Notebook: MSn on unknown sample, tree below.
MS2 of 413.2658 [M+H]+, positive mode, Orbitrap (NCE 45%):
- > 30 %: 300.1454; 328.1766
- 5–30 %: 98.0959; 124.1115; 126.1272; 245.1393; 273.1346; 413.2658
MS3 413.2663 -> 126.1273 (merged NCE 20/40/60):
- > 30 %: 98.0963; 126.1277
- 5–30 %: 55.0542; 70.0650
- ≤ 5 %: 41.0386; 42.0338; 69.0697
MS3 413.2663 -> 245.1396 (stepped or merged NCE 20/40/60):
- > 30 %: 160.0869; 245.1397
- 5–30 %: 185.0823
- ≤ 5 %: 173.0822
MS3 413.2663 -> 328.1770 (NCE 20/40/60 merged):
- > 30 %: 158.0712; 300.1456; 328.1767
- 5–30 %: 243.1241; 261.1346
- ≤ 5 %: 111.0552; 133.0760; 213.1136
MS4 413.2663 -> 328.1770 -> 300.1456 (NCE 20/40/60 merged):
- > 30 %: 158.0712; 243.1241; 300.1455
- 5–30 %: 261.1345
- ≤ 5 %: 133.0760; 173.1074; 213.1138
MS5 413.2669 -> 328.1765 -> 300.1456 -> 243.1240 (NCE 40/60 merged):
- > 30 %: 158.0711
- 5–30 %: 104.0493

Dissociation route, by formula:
C22H33N6O2+ -(C14H17N5O2)-> C8H16N+
C22H33N6O2+ -(C9H16N2O)-> C13H17N4O+
C22H33N6O2+ -(C5H11N)-> C17H22N5O2+ -(C2H4)-> C15H18N5O2+ -(C2H3NO)-> C13H15N4O+
FORMULA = C22H32N6O2
SMILES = Cc1cc(C)c2c(N3CCOCC3)nc(C(=O)NCCCN3CCCCC3)nc2n1
